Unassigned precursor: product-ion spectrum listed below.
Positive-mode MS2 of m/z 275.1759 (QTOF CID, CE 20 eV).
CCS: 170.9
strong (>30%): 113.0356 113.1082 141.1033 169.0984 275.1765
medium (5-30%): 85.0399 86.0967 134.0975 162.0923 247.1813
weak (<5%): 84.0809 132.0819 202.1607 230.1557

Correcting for [M+H]+, the parent compound comes out at 275.1759 - 1.0073 = 274.1686 Da.
8 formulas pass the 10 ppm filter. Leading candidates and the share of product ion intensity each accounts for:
C9H22N8S -0.7 ppm, 20%
C16H22N2O2 +1.8 ppm, 95%
C13H23FN2O3 -2.4 ppm, 75%
C11H23ClN6 +4.9 ppm, 11%
C9H19FN8O +7.4 ppm, 73%
Result: C16H22N2O2 explains the most MS/MS signal at +1.8 ppm, RDBE 7.
Diagnostic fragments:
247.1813 C15H23N2O+, loss of carbon monoxide (CO)
169.0984 C8H13N2O2+, loss of C8H10
162.0923 C10H12NO+, loss of C6H11NO
141.1033 C7H13N2O+, loss of C9H10O
134.0975 C9H12N+, loss of C7H11NO2
113.1082 C6H13N2+, loss of C10H10O2
113.0356 C4H5N2O2+, loss of C12H18
86.0967 C5H12N+, loss of C11H11NO2; leucine/isoleucine immonium
85.0399 C3H5N2O+, loss of C13H18O
Our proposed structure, c1cc(C2NC(=O)C(CC(C)C)NC2=O)cc(C)c1C, matches the formula C16H22N2O2.
